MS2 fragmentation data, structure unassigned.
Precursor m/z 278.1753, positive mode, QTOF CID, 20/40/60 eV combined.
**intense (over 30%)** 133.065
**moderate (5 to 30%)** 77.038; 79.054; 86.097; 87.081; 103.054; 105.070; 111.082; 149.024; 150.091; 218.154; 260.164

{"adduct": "[M+H]+", "formula": "C16H23NO3", "smiles": "CCc1ccc(C(=O)NC(C)(CC(=O)O)C(C)C)cc1"}
